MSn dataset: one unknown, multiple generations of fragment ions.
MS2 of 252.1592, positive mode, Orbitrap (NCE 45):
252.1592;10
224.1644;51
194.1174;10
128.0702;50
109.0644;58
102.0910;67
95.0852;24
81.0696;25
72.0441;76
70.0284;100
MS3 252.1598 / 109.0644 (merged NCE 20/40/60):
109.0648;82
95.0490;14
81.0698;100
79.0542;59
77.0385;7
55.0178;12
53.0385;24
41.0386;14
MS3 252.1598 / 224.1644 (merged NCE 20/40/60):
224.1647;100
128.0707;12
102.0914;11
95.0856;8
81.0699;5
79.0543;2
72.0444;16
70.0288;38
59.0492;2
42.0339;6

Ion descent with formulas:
C14H22NO3+, minus C7H13NO2 gives C7H9O+
C14H22NO3+, minus CO gives C13H22NO2+
ADDUCT: [M+H-H2O]+
FORMULA: C14H23NO4
SMILES: CC1COCCN1C(=O)CC1(CC(=O)O)CCCC1
